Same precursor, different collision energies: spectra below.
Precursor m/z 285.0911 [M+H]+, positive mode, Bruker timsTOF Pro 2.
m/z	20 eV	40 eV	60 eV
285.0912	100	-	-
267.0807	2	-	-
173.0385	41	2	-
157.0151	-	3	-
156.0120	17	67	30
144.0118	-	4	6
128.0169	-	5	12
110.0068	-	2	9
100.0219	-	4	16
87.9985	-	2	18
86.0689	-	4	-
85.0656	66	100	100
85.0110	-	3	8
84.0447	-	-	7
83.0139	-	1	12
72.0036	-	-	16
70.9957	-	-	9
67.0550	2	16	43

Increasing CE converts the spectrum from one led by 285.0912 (C12H17N2O4S+) to one led by 85.0656 (C5H9O+).
Which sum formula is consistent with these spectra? C12H16N2O4S. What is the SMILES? C(=O)(O)c1sc(CNC(=O)C2CCCCO2)nc1C. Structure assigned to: 4-methyl-2-{[(oxan-2-yl)formamido]methyl}-1,3-thiazole-5-carboxylic acid.
